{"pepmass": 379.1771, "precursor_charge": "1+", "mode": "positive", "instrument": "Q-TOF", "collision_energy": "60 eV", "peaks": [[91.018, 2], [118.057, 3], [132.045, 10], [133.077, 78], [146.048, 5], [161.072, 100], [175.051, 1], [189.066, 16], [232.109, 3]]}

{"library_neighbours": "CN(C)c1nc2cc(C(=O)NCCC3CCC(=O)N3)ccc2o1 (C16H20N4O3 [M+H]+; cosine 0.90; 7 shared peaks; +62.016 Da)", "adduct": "[M+H]+", "candidate_formulas": "C14H28ClN6O2P (-0.4 ppm), C21H22N4O3 (+1.7 ppm), C11H20F6N8 (-4.5 ppm), C16H28FN2O5P (-5.7 ppm); 88 CHNOPSFCl formulas within 10 ppm", "formula": "C21H22N4O3", "smiles": "CC1CC(NC(=O)c2ccc3oc(N(C)C)nc3c2)C(=O)N1c1ccccc1"}
